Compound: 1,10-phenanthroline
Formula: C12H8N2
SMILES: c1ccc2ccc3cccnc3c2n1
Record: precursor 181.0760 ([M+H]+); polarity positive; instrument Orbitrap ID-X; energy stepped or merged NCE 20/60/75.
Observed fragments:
m/z  intensidade  atribuição
127.0541  7
128.0493  3
153.0573  2
154.0651  26
155.0603  5
179.0607  6
181.0762  100  C12H9N2+
